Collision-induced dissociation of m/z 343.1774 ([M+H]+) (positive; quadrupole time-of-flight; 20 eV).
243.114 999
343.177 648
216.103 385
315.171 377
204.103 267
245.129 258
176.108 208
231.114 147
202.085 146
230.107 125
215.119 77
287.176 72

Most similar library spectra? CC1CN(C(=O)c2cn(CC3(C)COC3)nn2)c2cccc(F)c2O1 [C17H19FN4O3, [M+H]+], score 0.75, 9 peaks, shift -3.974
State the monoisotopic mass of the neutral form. 342.1692
Which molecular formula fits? C18H22N4O3
Best-matching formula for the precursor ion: C18H23N4O3+
Which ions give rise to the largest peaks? 176.108 C11H14NO+
Identify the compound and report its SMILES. Cc1ccc2c(c1)N(C(=O)c1cn(CC3(C)COC3)nn1)CC(C)O2
What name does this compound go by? 2,6-dimethyl-4-{1-[(3-methyloxetan-3-yl)methyl]-1H-1,2,3-triazole-4-carbonyl}-3,4-dihydro-2H-1,4-benzoxazine
